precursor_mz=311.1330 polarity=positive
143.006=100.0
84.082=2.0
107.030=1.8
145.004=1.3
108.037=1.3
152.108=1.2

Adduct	[M+H]+
Neutral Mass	310.1248
Formula	C16H20ClFN2O
Smiles	O=C1CC(C2CCCCN2Cc2cc(F)ccc2Cl)CN1
Instrument	Bruker timsTOF Pro 2
Collision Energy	40 eV
Ccs	169.2
